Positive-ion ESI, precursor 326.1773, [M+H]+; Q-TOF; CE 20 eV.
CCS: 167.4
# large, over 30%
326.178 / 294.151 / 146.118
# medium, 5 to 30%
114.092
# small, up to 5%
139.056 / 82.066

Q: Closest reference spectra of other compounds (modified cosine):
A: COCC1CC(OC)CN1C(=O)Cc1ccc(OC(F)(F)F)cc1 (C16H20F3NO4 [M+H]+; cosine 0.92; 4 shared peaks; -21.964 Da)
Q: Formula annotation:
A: C17H24FNO4
Q: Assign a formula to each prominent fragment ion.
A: 294.151 C16H21FNO3+, 146.118 C7H16NO2+, 139.056 C8H8FO+, 114.092 C6H12NO+
Q: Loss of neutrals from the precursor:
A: CH4O (methanol) to 294.151
Q: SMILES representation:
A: O=C(CCc1ccc(OC)c(F)c1)N1CC(OC)CC1COC
